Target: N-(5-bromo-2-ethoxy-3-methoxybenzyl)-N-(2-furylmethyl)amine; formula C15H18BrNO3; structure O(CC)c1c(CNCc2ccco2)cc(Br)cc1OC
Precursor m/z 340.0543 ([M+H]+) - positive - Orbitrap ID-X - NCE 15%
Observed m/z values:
strong: 81.0333 [C5H5O+] 243.0015 [C10H12BrO2+]
medium: 136.0518 214.9703 [C8H8BrO2+] 323.0276 [C15H16BrO3+] 340.0538 [C15H19BrNO3+]
weak: 109.0647 164.0832 [C10H12O2+]
